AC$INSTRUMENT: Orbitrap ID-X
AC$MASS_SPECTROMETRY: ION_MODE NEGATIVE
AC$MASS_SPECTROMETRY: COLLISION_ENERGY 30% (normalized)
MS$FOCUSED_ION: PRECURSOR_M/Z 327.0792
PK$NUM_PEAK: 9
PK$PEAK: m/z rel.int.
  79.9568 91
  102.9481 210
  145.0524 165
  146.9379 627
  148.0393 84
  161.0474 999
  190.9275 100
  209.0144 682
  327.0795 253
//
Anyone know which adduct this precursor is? [M-H]-. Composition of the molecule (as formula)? C17H16N2O3S. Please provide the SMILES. O=C1CCc2cc(S(=O)(=O)N3CCc4ccccc43)ccc2N1. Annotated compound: 6-(2,3-dihydro-1H-indol-1-ylsulfonyl)-3,4-dihydroquinolin-2(1H)-one.
